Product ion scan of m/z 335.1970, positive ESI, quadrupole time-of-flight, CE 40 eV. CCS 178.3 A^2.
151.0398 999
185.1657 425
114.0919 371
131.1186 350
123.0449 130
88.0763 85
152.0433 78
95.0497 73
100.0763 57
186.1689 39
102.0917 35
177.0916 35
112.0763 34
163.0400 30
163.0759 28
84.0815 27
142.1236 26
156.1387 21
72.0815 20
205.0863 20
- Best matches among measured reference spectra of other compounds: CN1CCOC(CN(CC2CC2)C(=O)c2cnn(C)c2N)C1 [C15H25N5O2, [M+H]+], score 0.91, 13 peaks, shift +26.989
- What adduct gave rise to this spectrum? [M+H]+
- Which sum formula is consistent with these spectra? C18H26N2O4
- Fragment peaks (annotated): 185.1657 C10H21N2O+, 151.0398 C8H7O3+, 131.1186 C6H15N2O+, 123.0449 C7H7O2+, 114.0919 C6H12NO+, 100.0763 C5H10NO+, 95.0497 C6H7O+, 88.0763 C4H10NO+
- Structure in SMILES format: COc1ccc(O)c(C(=O)N(CC2CC2)CC2CN(C)CCO2)c1
